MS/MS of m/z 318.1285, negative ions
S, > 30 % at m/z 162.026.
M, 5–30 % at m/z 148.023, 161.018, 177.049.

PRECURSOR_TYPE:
[M-H]-
Composition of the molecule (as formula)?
C16H21N3O2S
Major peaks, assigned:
162.026 C8H6N2S-; 161.018 C8H5N2S-; 148.023 C8H6NS-
Write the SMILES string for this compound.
Cc1cccc2nc(N3CCN(CCC(=O)O)CC3C)sc12
Instrument:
Bruker timsTOF Pro 2
Which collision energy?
60 eV
CCS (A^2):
189.7
